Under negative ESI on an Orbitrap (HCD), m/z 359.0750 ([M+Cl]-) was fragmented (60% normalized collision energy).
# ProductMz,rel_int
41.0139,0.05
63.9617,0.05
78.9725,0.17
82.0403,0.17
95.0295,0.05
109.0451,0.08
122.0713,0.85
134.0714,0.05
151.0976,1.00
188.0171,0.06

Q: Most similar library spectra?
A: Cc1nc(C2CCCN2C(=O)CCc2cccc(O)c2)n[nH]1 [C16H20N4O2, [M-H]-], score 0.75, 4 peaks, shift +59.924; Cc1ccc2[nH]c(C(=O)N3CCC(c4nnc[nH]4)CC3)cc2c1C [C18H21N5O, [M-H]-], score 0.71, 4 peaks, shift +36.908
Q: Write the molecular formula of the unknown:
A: C14H17FN4O2S
Q: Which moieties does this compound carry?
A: sulfonamide; benzene ring; pyrrolidine; aryl fluoride
Q: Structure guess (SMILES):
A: Cc1nc(C2CCCN2S(=O)(=O)Cc2cccc(F)c2)n[nH]1
Q: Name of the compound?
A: 3-{1-[(3-FLUOROPHENYL)METHANESULFONYL]PYRROLIDIN-2-YL}-5-METHYL-4H-1,2,4-TRIAZOLE
